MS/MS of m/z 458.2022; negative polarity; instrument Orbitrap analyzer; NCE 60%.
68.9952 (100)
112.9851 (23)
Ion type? [M+Cl]-
Determine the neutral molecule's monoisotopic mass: 423.2322
What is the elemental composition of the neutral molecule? C25H30FN3O2
